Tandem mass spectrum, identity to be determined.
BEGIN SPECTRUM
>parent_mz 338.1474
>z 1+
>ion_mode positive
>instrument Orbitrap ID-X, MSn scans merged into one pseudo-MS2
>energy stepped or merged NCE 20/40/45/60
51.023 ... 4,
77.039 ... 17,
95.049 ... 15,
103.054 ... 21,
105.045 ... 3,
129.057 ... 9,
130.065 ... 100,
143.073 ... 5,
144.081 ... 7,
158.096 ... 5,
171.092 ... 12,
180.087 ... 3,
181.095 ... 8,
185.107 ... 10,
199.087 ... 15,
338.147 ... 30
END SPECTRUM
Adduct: [M+H]+
Formula: C17H18F3N3O
Smiles: C1(C)CN(C(=O)c2ccnc3ccccc23)CCN1CC(F)(F)F
